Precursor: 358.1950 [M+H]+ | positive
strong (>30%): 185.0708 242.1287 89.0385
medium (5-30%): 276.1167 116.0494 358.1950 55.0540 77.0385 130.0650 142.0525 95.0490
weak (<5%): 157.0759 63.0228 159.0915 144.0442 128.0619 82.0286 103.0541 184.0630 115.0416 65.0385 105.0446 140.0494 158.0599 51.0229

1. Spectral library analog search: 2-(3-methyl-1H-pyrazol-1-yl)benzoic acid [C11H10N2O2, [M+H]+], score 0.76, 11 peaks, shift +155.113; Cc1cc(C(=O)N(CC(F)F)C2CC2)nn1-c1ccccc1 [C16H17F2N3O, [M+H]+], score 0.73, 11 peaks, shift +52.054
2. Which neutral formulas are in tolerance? C14H26F3N3O4 (+0.5 ppm), C20H27N3OS (+0.7 ppm), C12H23N9O4 (+1.2 ppm), C12H31N5O3S2 (+2.5 ppm), C18H32NO2PS (-4.0 ppm); 25 CHNOPSFCl formulas within 5 ppm
3. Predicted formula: C20H27N3OS
4. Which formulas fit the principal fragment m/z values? 276.1167 C14H18N3OS+; 242.1287 C14H16N3O+; 185.0708 C11H9N2O+
5. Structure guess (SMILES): Cc1cc(C(=O)NCCCSC2CCCCC2)n(-c2ccccc2)n1
6. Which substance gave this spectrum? N-[3-(CYCLOHEXYLSULFANYL)PROPYL]-3-METHYL-1-PHENYL-1H-PYRAZOLE-5-CARBOXAMIDE
7. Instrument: Orbitrap ID-X, MSn scans merged into one pseudo-MS2
8. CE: merged NCE 20/30/40/60
